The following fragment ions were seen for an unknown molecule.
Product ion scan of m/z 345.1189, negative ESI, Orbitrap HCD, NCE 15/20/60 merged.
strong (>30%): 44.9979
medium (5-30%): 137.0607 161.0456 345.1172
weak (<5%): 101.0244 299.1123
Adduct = [M+HCOO]-
Formula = C14H20O7
Class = Carbohydrates and carbohydrate conjugates
Smiles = OCCc1ccc(OC2OC(CO)C(O)C(O)C2O)cc1
Name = Icariside D2
